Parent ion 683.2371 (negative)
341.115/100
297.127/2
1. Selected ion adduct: [2M-H]-
2. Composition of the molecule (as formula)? C18H18N2O5
3. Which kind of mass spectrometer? Bruker timsTOF Pro 2
4. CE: 20 eV
5. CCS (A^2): 248.3
